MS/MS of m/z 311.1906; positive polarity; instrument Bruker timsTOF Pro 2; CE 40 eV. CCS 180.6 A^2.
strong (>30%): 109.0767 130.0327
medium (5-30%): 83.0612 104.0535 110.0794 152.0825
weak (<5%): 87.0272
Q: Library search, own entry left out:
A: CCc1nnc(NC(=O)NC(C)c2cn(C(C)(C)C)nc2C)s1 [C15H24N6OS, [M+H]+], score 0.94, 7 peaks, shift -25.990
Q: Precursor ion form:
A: [M+H]+
Q: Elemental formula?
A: C15H26N4OS
Q: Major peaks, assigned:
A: 152.0825 C7H10N3O+; 130.0327 C5H8NOS+; 109.0767 C6H9N2+; 104.0535 C4H10NS+; 83.0612 C4H7N2+
Q: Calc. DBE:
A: 5
Q: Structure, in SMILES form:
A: Cc1nn(C(C)(C)C)cc1C(C)NC(=O)N1CCSCC1
Q: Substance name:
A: N-[1-(1-tert-butyl-3-methyl-1H-pyrazol-4-yl)ethyl]thiomorpholine-4-carboxamide
